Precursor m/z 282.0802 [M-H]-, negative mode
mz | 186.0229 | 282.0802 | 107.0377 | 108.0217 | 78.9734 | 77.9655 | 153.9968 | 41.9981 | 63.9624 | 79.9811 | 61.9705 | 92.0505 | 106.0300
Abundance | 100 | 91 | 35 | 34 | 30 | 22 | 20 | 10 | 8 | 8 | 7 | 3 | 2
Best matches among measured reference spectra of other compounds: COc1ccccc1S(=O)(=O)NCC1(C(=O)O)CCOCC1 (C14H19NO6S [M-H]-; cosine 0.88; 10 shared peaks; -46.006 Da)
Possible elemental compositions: C13H17NO4S (-1.2 ppm), C11H11F2N5O2 (-2.1 ppm), C14H18FNS2 (+3.6 ppm); 12 CHNOPSFCl formulas within 5 ppm
MolecularFormula: C13H17NO4S
The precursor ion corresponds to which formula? C13H16NO4S-
Main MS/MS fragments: 186.0229 C7H8NO3S-; 153.9968 C6H4NO2S-; 78.9734 HNO2S-; 77.9655 NO2S-; 41.9981 CNO-
Top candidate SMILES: COc1ccccc1S(=O)(=O)NC(=O)C1CC1(C)C
MS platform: Orbitrap ID-X, MSn scans merged into one pseudo-MS2
Which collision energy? merged NCE 20/40/45/60
